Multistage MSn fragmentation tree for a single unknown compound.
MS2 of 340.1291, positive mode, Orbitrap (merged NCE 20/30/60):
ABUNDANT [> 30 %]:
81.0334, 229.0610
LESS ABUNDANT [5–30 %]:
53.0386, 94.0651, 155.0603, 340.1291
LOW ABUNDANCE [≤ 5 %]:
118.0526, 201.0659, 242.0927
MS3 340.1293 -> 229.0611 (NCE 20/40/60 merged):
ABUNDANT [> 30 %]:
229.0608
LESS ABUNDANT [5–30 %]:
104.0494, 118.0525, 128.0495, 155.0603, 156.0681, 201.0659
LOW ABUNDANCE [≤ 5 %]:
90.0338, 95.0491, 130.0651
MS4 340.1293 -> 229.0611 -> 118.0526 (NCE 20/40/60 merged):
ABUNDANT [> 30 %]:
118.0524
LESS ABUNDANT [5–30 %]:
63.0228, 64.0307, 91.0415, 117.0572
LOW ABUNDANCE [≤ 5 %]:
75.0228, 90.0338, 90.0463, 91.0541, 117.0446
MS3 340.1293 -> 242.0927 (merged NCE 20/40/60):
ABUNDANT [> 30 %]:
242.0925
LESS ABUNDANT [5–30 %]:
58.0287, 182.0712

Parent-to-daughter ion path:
C18H18N3O4+ -(C6H9NO)-> C12H9N2O3+
C18H18N3O4+ -(C5H6O2)-> C13H12N3O2+
{"adduct": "[M+H]+", "formula": "C18H17N3O4", "smiles": "Cc1c(C(=O)O)cnn1-c1ccc(C(=O)N(C)Cc2ccoc2)cc1"}
